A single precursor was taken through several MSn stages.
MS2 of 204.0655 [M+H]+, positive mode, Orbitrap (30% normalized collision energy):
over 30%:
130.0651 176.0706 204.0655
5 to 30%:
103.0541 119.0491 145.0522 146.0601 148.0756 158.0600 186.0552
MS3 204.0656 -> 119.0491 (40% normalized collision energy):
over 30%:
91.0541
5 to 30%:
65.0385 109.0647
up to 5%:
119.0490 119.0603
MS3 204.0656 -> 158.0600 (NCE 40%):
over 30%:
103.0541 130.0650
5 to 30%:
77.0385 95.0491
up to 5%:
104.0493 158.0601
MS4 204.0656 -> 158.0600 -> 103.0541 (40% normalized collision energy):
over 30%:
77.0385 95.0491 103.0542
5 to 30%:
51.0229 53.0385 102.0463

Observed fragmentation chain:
C11H10NO3+ -(CH2O2)-> C10H8NO+ -(C2HNO)-> C8H7+
Formula	C11H9NO3
Smiles	Cc1ccc(-c2ocnc2C(=O)O)cc1
